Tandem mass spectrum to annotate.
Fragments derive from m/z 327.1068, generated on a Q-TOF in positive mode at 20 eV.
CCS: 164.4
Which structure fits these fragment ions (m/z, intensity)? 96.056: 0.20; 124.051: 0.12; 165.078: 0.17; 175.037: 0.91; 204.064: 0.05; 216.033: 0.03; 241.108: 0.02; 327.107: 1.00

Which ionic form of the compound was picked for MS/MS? [M+H]+. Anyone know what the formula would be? C14H13F3N4O2. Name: 3-amino-N-methyl-N-{[4-(trifluoromethoxy)phenyl]methyl}pyrazine-2-carboxamide. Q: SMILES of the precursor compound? CN(Cc1ccc(OC(F)(F)F)cc1)C(=O)c1nccnc1N.
